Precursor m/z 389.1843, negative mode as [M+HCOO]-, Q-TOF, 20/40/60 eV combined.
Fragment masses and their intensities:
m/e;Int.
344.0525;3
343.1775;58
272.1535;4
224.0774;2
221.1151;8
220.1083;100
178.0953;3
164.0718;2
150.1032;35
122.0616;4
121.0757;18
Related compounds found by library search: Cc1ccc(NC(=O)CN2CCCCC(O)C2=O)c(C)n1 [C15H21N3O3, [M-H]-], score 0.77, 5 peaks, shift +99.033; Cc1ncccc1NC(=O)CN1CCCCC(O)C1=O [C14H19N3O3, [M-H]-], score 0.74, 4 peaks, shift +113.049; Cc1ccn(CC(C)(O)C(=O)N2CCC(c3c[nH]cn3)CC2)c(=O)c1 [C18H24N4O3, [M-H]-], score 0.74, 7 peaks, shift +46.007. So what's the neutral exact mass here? 344.1848. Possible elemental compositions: C11H24N10OS (+1.7 ppm), C18H24N4O3 (+3.7 ppm), C14H30ClFN2O4 (-5.0 ppm); 41 CHNOPSFCl formulas within 10 ppm. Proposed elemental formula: C18H24N4O3. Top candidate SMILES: Cc1ccn(CC(C)(O)C(=O)N2CCC(c3ncc[nH]3)CC2)c(=O)c1.
